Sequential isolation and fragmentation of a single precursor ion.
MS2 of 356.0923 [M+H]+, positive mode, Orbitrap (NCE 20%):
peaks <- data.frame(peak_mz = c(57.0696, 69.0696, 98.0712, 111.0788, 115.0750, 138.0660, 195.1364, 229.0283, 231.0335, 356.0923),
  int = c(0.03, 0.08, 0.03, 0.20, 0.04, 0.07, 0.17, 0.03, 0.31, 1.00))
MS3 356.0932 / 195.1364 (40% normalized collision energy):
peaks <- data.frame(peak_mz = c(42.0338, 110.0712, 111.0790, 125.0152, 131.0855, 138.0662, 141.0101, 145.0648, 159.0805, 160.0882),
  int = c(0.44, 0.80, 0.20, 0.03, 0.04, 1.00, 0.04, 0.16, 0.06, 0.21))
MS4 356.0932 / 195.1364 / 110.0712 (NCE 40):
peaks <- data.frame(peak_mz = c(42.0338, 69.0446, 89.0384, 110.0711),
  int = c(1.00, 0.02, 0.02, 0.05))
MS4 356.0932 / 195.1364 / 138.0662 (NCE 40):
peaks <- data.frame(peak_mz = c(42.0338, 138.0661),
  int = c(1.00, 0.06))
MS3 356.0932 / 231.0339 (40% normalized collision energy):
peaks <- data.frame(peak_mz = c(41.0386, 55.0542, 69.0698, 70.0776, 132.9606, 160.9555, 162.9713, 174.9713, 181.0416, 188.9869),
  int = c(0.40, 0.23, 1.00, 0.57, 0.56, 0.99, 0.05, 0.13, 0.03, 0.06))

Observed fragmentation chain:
C16H20Cl2N3O2+, minus C6H3Cl2O gives C10H17N3O+, minus C5H9O gives C5H8N3+
C16H20Cl2N3O2+, minus C6H3Cl2O gives C10H17N3O+, minus C4H9 gives C6H8N3O+
C16H20Cl2N3O2+, minus C5H7N3O gives C11H13Cl2O+
Molecular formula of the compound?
C16H19Cl2N3O2
Which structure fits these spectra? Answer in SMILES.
Cc1nc(C)n(C(Oc2ccc(Cl)cc2Cl)C(=O)C(C)(C)C)n1
